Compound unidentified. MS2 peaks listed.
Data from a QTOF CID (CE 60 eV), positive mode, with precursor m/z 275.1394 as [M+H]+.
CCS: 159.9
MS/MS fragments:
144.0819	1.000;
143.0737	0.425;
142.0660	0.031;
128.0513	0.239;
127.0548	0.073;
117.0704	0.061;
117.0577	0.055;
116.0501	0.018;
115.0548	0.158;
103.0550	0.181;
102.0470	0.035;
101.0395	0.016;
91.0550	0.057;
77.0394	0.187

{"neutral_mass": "274.1317", "precursor_ion": "C15H19N2O3+", "fragments": "144.0819 C10H10N+; 143.0737 C10H9N+; 142.0660 C10H8N+; 128.0513 C9H6N+; 127.0548 C10H7+; 117.0577 C8H7N+; 115.0548 C9H7+; 77.0394 C6H5+", "diagnostic_ions": "77.0394 = phenyl", "formula": "C15H18N2O3", "rdbe": "8", "groups": "carboxylic acid; amide; benzene ring; indole", "smiles": "Cn1cc(CCC(=O)NCCC(=O)O)c2ccccc21"}
